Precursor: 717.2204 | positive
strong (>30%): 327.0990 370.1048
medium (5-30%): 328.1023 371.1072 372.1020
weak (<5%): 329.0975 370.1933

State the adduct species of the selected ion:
[2M+Na]+
Exact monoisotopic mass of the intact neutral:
347.1149
Formula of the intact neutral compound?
C16H18ClN5O2
What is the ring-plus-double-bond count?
10
Which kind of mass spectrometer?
Bruker timsTOF Pro 2
CE:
40 eV
Collision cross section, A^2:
251.6
